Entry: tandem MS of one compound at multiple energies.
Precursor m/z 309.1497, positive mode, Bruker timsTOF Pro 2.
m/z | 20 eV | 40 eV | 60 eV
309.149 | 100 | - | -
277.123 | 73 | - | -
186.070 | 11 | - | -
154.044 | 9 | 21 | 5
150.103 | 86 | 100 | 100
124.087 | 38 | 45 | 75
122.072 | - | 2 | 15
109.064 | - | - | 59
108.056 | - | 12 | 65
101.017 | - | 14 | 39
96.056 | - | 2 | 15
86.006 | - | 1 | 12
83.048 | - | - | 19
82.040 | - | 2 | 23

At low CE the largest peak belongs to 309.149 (C13H21N6OS+); by high CE, 150.103 (C8H12N3+) is largest.
1. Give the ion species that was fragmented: [M+H]+
2. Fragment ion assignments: 277.123 C12H17N6S+, 186.070 C7H12N3OS+, 154.044 C6H8N3S+, 150.103 C8H12N3+, 124.087 C6H10N3+, 122.072 C6H8N3+, 108.056 C5H6N3+, 101.017 C3H5N2S+
3. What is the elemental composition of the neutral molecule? C13H20N6OS
4. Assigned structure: n1nc2n(c1C(C)Nc1nc(C(C)OC)ns1)CCCC2
